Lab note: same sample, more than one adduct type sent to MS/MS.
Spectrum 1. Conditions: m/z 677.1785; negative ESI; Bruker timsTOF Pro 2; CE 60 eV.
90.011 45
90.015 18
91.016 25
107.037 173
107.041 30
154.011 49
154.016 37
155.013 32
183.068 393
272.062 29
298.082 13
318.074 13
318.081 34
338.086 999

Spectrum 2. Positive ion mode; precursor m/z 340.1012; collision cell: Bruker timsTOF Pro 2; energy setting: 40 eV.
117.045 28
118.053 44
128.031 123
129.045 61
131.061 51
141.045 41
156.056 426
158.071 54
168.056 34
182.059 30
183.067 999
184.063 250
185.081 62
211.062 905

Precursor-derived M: 339.0929 from 677.1785 as [2M-H]-, 339.0939 from 340.1012 as [M+H]+.
FORMULA	C17H11F2N5O
FRAGMENTS	from the [2M-H]- precursor, 338.086 C17H10F2N5O-; 183.068 C10H7N4-; 154.011 C7H2F2NO-; 107.037 C4H3N4-
SMILES	N#Cc1cnn(-c2cccc(C(=O)Nc3ccc(F)c(F)c3)c2)c1N
